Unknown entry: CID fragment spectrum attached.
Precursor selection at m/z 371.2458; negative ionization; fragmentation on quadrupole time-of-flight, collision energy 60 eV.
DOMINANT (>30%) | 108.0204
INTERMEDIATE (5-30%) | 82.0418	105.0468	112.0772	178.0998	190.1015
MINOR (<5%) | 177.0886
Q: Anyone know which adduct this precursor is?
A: [M-H]-
Q: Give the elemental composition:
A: C21H32N4O2
Q: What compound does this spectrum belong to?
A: 2-cyclobutyl-N-(1-{[1-(2-cyclobutylacetyl)piperidin-2-yl]methyl}-1H-pyrazol-4-yl)acetamide
Q: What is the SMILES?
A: O=C(CC1CCC1)Nc1cnn(CC2CCCCN2C(=O)CC2CCC2)c1
